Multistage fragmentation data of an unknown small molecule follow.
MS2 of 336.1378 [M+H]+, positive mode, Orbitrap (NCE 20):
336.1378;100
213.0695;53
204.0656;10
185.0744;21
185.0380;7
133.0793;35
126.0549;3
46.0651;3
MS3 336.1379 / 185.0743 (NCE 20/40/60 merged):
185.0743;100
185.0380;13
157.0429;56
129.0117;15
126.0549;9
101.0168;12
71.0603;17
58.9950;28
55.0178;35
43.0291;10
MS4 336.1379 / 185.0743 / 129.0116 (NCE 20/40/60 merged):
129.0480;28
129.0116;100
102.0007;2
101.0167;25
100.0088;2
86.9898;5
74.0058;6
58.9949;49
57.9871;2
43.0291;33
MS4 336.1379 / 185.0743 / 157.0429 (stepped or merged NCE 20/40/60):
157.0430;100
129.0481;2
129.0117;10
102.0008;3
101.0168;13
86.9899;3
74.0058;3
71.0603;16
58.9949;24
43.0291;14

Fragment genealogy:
C16H22N3O3S+, minus C8H9NO2 gives C8H13N2OS+, minus C4H8 gives C4H5N2OS+
C16H22N3O3S+, minus C8H9NO2 gives C8H13N2OS+, minus C2H4 gives C6H9N2OS+
MolecularFormula: C16H21N3O3S
Assigned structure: CCN=C1SC(C(=O)Nc2ccccc2OC)CC(=O)N1CC
